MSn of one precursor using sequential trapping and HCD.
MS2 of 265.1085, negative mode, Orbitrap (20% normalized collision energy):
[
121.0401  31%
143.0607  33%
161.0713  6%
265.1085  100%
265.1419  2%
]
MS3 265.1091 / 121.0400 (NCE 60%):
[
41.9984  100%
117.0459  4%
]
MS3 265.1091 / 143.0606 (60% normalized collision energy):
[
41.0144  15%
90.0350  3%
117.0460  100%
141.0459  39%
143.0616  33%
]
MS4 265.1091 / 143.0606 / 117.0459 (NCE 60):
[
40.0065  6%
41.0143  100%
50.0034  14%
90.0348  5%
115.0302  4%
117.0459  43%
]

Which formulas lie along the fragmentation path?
C15H13N4O-, minus C9H8N2 gives C6H5N2O-
C15H13N4O-, minus C6H6N2O gives C9H7N2-, minus C2H2 gives C7H5N2-
1. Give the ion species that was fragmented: [M-H]-
2. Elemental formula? C15H14N4O
3. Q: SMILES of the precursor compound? CC(NC(=O)c1cccnc1)c1nc2ccccc2[nH]1
